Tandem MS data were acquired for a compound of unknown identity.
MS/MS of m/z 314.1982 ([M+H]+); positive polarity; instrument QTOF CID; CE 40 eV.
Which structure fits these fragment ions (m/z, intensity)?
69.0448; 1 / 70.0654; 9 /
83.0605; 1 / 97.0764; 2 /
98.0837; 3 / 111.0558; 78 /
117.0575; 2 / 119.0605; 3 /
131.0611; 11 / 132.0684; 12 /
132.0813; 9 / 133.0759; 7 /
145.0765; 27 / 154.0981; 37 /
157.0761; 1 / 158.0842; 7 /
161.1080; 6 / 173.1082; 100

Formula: C17H23N5O
Smiles: CCCn1c(CN2CCN3C(=O)NCC3C2)nc2ccccc21
